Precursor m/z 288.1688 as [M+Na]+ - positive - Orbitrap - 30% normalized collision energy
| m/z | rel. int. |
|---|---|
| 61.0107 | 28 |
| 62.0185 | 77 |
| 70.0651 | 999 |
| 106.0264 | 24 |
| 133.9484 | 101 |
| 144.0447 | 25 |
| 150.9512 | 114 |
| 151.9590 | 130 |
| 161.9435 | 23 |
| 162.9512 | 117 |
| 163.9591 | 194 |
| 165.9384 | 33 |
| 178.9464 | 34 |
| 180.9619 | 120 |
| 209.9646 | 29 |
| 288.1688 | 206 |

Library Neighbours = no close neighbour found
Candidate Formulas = C7H23N9S (-0.5 ppm), C14H23N3O2 (+2.1 ppm), C11H24FN3O3 (-2.2 ppm); 5 CHNOPSFCl formulas within 5 ppm
Formula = C14H23N3O2
Name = 2-(5-METHYL-1,2-OXAZOL-3-YL)-N-(3-METHYLBUTYL)PYRROLIDINE-1-CARBOXAMIDE
Smiles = N(CCC(C)C)C(=O)N1CCCC1c1cc(C)on1
